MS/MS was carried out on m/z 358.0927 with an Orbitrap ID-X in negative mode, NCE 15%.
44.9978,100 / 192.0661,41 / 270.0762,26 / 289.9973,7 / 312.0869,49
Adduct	[M+HCOO]-
Formula	C17H15NO5
Fragments	312.0869 C17H14NO5-; 270.0762 C15H12NO4-; 192.0661 C10H10NO3-; 44.9978 CHO2-
Neutral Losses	CH2O2 (formic acid from the adduct) to 312.0869
Rdbe	11
Name	Parcetasal
Smiles	CC(=O)Nc1ccc(OC2(C)OC(=O)c3ccccc3O2)cc1
